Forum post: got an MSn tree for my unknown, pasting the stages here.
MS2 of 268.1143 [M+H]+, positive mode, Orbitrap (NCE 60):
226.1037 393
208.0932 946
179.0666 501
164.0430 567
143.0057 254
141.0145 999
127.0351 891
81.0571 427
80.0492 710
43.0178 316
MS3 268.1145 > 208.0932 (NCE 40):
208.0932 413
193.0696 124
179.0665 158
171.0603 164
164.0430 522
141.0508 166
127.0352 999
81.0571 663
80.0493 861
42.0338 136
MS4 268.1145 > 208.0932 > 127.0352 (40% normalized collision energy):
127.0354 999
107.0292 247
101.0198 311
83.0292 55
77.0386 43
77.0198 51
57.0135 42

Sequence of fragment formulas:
C14H16F2NO2+ -(C2H4O2)-> C12H12F2N+ -(C5H7N)-> C7H5F2+
- Neutral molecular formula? C14H15F2NO2
- Enter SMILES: CC(=O)N1CCC(C(=O)c2ccc(F)cc2F)CC1
